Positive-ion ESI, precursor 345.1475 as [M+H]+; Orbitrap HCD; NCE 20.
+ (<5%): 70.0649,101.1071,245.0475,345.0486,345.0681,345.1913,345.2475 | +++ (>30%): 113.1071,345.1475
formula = C18H21ClN4O
groups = tertiary amine, nitrile, benzene ring, piperazine, aryl chloride
smiles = CN1CCN(CC(C#N)Cc2cc(-c3ccccc3Cl)on2)CC1
